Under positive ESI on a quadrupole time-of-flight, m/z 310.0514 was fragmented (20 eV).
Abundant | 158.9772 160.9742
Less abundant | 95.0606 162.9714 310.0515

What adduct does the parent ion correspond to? [M+H]+. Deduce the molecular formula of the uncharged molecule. C14H13Cl2N3O. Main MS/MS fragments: 158.9772 C7H5Cl2+; 95.0606 C5H7N2+. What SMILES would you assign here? Cc1cnc(C(=O)N(C)Cc2ccc(Cl)c(Cl)c2)cn1.
